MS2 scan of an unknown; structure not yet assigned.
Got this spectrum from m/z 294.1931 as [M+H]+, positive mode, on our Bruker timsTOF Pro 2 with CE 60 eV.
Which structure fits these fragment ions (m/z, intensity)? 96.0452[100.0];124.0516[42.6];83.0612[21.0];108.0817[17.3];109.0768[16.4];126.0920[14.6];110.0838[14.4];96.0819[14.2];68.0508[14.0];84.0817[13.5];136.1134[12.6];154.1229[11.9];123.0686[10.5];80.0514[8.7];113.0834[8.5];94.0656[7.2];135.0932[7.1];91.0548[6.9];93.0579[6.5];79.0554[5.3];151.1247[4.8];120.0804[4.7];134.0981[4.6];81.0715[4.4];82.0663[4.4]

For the [M+H]+ case the neutral comes to 294.1931 - 1.0073 = 293.1858 Da.
Searched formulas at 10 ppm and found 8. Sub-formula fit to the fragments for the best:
C11H24FN5O3 -1.7 ppm, 45%
C14H23N5O2 +2.2 ppm, 100%
C12H28N3O3P -3.4 ppm, 37%
C9H24ClN9 +5.1 ppm, 46%
Unlike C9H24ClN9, C14H23N5O2 can explain m/z 96.0452, namely as C5H6NO+.
Formula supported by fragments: C14H23N5O2, +2.2 ppm, RDBE 6.
Formulas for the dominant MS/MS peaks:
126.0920 C7H12NO+, loss of C7H12N4O
124.0516 C5H6N3O+, loss of C9H18N2O
109.0768 C6H9N2+, loss of C8H15N3O2
108.0817 C7H10N+, loss of C7H14N4O2
96.0452 C5H6NO+, loss of C9H18N4O
Solution: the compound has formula C14H23N5O2 and SMILES C1CCC(NC(=O)c2nnn(C)c2C)C1N1CCC(O)C1.
